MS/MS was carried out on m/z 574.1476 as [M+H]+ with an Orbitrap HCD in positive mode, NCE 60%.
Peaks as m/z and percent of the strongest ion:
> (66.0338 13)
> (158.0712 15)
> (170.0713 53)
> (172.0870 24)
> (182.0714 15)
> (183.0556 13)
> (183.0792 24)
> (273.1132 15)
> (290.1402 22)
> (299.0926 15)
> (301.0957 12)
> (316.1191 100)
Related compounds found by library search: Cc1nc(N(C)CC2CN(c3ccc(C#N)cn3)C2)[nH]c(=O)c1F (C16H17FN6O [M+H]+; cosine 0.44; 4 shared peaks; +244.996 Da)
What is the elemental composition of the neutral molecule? C25H22F3N7O4S
Predicted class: Organonitrogen compounds / Amines
Proposed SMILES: CN(c1ccc(NC(=O)Nc2ccc(OC(F)(F)F)cc2)cc1)c1ccnc(Nc2cccc(S(N)(=O)=O)c2)n1
